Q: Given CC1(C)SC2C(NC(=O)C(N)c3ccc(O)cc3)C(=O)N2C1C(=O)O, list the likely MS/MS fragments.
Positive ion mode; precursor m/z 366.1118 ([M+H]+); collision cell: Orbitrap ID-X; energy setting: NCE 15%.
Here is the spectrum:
```text
70.065 | 3 = C4H8N+
113.035 | 4 = C4H5N2O2+
114.001 | 44 = C4H4NOS+
160.043 | 100 = C6H10NO2S+
180.048 | 3
190.050 | 3 = C10H8NO3+
207.077 | 10 = C10H11N2O3+
208.043 | 37 = C10H10NO2S+
211.072 | 7 = C9H11N2O4+
234.023 | 3 = C11H8NO3S+
349.086 | 7 = C16H17N2O5S+
```
